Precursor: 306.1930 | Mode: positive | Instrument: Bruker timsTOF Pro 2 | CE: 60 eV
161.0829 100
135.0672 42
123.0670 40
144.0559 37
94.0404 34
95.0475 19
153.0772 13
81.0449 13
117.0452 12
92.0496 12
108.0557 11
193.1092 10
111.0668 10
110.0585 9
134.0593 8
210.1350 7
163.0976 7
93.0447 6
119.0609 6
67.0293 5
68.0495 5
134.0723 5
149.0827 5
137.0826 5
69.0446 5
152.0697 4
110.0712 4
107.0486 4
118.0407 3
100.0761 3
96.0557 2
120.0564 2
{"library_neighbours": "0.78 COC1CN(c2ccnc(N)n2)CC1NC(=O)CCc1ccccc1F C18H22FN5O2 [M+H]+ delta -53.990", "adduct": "[M+H]+", "neutral_mass": "305.1852", "candidate_formulas": "C15H23N5O2 (+1.8 ppm), C12H24FN5O3 (-1.9 ppm), C13H28N3O3P (-3.6 ppm), C14H28ClN3O2 (-4.2 ppm), C10H24ClN9 (+4.6 ppm); 10 CHNOPSFCl formulas within 10 ppm", "formula": "C15H23N5O2", "precursor_ion": "C15H24N5O2+", "fragments": "161.0829 C8H9N4+, 153.0772 C6H9N4O+, 144.0559 C8H6N3+, 135.0672 C6H7N4+, 123.0670 C5H7N4+, 95.0475 C6H7O+, 94.0404 C4H4N3+, 81.0449 C4H5N2+", "name": "rac-N-[(3R,4S)-1-(2-aminopyrimidin-4-yl)-4-methoxypyrrolidin-3-yl]-3-methylcyclobutane-1-carboxamide", "smiles": "COC1CN(c2ccnc(N)n2)CC1NC(=O)C1CC(C)C1"}
